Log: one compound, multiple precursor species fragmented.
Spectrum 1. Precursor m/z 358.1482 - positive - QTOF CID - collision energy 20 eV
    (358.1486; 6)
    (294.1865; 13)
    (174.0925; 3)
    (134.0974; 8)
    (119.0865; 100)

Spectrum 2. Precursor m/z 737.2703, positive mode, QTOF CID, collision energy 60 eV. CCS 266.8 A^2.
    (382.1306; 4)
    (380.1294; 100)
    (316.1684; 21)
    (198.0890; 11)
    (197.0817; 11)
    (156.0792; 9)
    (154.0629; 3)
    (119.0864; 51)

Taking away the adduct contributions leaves 357.1409 from 358.1482 as [M+H]+, 357.1405 from 737.2703 as [2M+Na]+.
- Neutral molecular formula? C20H23NO3S
- Major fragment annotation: from the [M+H]+ precursor, 174.0925 C11H12NO+, 134.0974 C9H12N+, 119.0865 C9H11+
- In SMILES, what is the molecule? Cc1ccc(C)c(CS(=O)(=O)CC(=O)N2CCc3ccccc3C2)c1
